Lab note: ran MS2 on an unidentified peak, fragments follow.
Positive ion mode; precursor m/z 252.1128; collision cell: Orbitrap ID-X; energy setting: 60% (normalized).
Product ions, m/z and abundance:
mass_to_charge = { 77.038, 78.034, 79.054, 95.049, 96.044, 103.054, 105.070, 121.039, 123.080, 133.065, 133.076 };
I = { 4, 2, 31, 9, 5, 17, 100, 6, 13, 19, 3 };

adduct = [M+H]+
diagnostic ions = 77.038 = phenyl
formula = C15H13N3O
groups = benzene ring; pyridine
smiles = Cc1ccc(C)c(-c2nc(-c3ccccn3)no2)c1
